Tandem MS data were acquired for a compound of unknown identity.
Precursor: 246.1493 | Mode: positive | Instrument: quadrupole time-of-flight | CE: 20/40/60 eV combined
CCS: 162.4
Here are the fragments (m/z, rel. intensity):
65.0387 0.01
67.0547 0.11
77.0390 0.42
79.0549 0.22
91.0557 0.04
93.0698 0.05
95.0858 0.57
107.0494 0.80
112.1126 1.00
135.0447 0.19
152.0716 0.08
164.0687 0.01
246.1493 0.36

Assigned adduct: [M+H-H2O]+. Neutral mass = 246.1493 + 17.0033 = 263.1526 Da.
Tolerance 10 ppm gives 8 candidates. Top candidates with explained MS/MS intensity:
C8H21N7OS -0.9 ppm, 75%
C15H21NO3 +1.7 ppm, 99%
C10H22ClN5O +4.9 ppm, 84%
C9H22N5O2P +5.6 ppm, 92%
C8H18FN7O2 +7.6 ppm, 92%
No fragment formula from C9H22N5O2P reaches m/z 152.0716, yet C15H21NO3 explains it as C8H10NO2+.
Consensus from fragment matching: C15H21NO3 (+1.7 ppm error, RDBE 6).
Formulas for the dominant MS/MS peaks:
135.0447 C8H7O2+, loss of C7H13N
112.1126 C7H14N+, loss of C8H6O2
107.0494 C7H7O+, loss of C8H13NO
95.0858 C7H11+, loss of C8H9NO2
79.0549 C6H7+, loss of C9H13NO2
77.0390 C6H5+, loss of C9H15NO2; phenyl
67.0547 C5H7+, loss of C10H13NO2
Bond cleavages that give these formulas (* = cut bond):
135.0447 *C(=O)Cc1ccccc1O
112.1126 *NCC1(*)CCCCC1
107.0494 *Cc1ccccc1O
95.0858 *CC1(*)CCCCC1
Result: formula C15H21NO3, SMILES O=C(Cc1ccccc1O)NCC1(O)CCCCC1
